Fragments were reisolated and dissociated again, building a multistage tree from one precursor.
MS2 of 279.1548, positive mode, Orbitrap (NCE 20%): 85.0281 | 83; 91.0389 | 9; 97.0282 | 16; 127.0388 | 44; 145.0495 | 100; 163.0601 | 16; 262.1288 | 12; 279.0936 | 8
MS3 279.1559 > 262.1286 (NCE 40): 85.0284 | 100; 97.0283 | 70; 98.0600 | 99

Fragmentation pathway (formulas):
C11H23N2O6+ -(H3N)-> C11H20NO6+
Question: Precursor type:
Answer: [M+NH4]+
Question: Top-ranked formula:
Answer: C11H19NO6
Question: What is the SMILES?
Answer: CC(C#N)C(C)OC1OC(CO)C(O)C(O)C1O
